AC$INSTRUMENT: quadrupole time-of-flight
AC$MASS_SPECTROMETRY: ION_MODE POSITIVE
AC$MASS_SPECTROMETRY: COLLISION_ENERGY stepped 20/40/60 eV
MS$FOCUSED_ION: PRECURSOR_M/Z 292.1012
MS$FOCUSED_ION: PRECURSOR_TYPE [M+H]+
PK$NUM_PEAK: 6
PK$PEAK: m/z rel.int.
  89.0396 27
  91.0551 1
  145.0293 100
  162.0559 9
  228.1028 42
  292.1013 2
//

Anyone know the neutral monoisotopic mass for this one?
291.0929
What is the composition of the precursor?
C15H18NO3S+
Determine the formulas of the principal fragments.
228.1028 C14H14NO2+; 145.0293 C9H5O2+; 89.0396 C7H5+
Neutral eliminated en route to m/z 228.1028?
CH4OS
From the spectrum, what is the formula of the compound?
C15H17NO3S
Report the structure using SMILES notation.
CS(=O)C1(CNC(=O)c2cc3ccccc3o2)CCC1
